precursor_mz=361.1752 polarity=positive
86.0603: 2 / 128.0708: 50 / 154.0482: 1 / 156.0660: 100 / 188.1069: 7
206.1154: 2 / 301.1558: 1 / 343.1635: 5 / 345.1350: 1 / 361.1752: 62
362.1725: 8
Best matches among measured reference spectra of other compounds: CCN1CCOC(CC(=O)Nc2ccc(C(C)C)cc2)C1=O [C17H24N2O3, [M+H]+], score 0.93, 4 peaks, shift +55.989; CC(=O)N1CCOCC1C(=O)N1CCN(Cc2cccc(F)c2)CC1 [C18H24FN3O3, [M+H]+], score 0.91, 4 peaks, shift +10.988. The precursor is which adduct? [M+Na]+. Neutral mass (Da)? 338.1855. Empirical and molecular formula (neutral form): C18H22N6O. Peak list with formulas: 343.1635 C18H20N6Na+, 188.1069 C12H14NO+, 156.0660 C8H9N2Na+. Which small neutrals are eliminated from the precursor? H2O (water) to 343.1635. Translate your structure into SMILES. CCc1nc2n(n1)CCCC2NC(=O)NC(C)c1cccc(C#N)c1. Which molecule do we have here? 1-[1-(3-cyanophenyl)ethyl]-3-{2-ethyl-5H,6H,7H,8H-[1,2,4]triazolo[1,5-a]pyridin-8-yl}urea. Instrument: Bruker timsTOF Pro 2. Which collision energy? 20 eV. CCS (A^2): 185.2.
